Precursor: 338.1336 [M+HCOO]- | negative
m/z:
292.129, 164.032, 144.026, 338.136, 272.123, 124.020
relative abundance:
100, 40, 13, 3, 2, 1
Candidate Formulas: C12H18F3N3O2 (+1.0 ppm), C14H22ClF2NO (-1.4 ppm), C9H19F4N3O3 (-2.9 ppm), C18H16FN3 (+8.8 ppm); 20 CHNOPSFCl formulas within 10 ppm
Formula: C12H18F3N3O2
Neutral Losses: CH2O2 (formic acid from the adduct) to 292.129
Smiles: CC(C)=CCNC(=O)NC1CC(=O)N(CC(F)(F)F)C1
Name: 3-(3-methylbut-2-en-1-yl)-1-[5-oxo-1-(2,2,2-trifluoroethyl)pyrrolidin-3-yl]urea
Instrument: Bruker timsTOF Pro 2
Collision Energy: 20 eV
Ccs: 178.6
